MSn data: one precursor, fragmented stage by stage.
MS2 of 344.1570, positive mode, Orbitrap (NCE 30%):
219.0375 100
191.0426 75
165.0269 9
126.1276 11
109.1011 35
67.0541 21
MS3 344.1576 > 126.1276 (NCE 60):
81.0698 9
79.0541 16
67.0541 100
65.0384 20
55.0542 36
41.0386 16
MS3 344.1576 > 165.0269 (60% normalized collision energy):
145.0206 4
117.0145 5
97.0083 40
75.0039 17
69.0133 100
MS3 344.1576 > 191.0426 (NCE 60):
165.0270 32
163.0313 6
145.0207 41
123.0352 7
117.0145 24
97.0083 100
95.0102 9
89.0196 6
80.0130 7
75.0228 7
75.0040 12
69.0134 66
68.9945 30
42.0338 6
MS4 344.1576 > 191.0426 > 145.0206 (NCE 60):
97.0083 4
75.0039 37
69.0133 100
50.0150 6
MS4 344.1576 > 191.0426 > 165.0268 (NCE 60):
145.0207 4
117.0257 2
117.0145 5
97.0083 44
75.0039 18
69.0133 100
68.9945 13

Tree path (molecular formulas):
C16H21F3N3O2+ -(C8H5F3N2O2)-> C8H16N+
C16H21F3N3O2+ -(C11H17NO)-> C5H4F3N2O+
C16H21F3N3O2+ -(C9H15NO)-> C7H6F3N2O+ -(C2H3F)-> C5H3F2N2O+
C16H21F3N3O2+ -(C9H15NO)-> C7H6F3N2O+ -(C2H2)-> C5H4F3N2O+
1. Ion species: [M+H]+
2. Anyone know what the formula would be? C16H20F3N3O2
3. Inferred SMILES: CC(C(=O)NCCC1=CCCCC1)n1nc(C(F)(F)F)ccc1=O
